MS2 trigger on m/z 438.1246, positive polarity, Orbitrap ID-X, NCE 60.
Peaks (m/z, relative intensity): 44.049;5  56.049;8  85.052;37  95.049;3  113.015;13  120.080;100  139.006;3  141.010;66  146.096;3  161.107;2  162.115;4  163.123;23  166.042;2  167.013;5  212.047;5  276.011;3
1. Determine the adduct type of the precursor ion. [M+H]+
2. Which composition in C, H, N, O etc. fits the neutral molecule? C20H24ClN3O4S
3. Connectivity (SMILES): O=C(COc1ccc(Cl)cc1)NCCS(=O)(=O)N1CCN(c2ccccc2)CC1
